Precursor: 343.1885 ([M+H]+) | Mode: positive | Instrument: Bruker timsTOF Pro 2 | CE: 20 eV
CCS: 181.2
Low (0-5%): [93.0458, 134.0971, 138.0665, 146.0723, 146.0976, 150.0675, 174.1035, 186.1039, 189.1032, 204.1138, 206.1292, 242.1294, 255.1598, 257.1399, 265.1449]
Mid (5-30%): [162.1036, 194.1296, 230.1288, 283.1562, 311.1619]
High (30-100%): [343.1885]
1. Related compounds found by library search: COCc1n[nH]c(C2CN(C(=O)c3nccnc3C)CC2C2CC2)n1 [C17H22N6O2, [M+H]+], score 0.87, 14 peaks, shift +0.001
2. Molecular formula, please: C17H22N6O2
3. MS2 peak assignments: 311.1619 C16H19N6O+, 230.1288 C13H16N3O+, 194.1296 C10H16N3O+
4. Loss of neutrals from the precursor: CH4O (methanol) to 311.1619
5. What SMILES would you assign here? n1[nH]c(C2CN(C(=O)c3cc(C)ncn3)CC2C2CC2)nc1COC
